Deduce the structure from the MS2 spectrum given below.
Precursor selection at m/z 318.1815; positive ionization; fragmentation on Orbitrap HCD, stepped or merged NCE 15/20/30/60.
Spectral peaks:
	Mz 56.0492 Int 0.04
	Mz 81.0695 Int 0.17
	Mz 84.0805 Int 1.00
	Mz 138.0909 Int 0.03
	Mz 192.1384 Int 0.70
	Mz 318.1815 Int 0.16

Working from [M+H]+: M = 318.1815 - 1.0073 = 317.1742 Da.
Even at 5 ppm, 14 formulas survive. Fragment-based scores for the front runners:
C17H23N3O3 +0.9 ppm, 100%
C14H24FN3O4 -2.7 ppm, 100%
C12H24ClN7O +3.6 ppm, 100%
C11H24N7O2P +4.1 ppm, 100%
Parsimony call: C17H23N3O3 (+0.9 ppm, RDBE 8) beats C14H24FN3O4, which covers the fragments equally but needs more heteroatom kinds.
My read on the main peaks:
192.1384 C12H18NO+, loss of C5H6N2O2
84.0805 C5H10N+, loss of C12H14N2O3; tetrahydropyridinium (piperidine type)
81.0695 C6H9+, loss of C11H15N3O3
56.0492 C3H6N+, loss of C14H18N2O3
Hence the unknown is COc1cncc(OC2CCCN(C(=O)C3CC=CCC3)C2)n1, corresponding to C17H23N3O3.
